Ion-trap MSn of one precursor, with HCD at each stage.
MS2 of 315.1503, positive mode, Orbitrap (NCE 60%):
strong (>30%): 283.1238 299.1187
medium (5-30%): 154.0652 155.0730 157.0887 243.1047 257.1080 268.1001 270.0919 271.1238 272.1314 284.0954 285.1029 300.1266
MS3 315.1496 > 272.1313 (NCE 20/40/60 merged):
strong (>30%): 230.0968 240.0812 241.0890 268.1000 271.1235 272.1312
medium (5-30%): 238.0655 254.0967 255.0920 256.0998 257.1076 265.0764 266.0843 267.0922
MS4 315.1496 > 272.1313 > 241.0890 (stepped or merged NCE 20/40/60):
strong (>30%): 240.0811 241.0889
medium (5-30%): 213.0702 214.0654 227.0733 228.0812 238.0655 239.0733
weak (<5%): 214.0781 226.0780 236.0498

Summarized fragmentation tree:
C21H19N2O+ -(C2H3O)-> C19H16N2+ -(CH5N)-> C18H11N+
{"adduct": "[M+H]+", "formula": "C21H18N2O", "smiles": "CN(C)c1ccc(C=C2C(=O)Nc3ccccc32)c2ccccc12", "name": "MAZ51"}
